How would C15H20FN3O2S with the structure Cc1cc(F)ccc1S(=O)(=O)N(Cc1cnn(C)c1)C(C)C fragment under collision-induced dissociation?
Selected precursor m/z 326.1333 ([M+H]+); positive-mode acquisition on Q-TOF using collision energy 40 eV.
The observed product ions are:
> 30 %: 95.061 138.103
5–30 %: 109.046 [C7H6F+] 173.007 [C7H6FO2S+]
